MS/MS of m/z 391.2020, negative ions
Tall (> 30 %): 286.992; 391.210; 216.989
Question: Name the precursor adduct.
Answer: [M+Cl]-
Question: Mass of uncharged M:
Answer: 356.2325
Question: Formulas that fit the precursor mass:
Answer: C19H28N6O (+0.4 ppm), C11H30ClFN10 (-0.4 ppm), C19H36N2S2 (+1.7 ppm), C24H30F2 (+2.9 ppm), C16H34F2N2O2S (+4.8 ppm); 14 CHNOPSFCl formulas within 5 ppm
Question: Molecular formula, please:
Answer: C19H28N6O
Question: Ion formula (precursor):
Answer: C19H28ClN6O-
Question: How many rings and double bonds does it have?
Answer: 9
Question: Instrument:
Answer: Orbitrap ID-X
Question: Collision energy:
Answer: merged NCE 15/20/60
